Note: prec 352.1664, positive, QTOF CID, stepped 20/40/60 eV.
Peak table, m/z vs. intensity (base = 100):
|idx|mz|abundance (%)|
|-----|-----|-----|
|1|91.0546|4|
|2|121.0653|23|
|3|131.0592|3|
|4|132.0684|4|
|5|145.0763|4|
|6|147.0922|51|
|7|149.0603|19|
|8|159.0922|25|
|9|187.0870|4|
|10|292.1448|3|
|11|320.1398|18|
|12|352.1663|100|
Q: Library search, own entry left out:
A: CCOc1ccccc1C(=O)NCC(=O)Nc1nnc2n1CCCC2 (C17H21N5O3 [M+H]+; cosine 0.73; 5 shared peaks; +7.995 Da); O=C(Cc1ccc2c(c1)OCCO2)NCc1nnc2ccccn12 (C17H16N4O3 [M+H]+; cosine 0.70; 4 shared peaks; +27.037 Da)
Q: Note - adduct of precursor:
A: [M+H]+
Q: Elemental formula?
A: C20H21N3O3
Q: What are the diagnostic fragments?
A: 91.0546 = benzyl/tropylium
Q: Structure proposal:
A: COC(=O)c1ccc(CNC(=O)Cn2cnc3cc(C)c(C)cc32)cc1
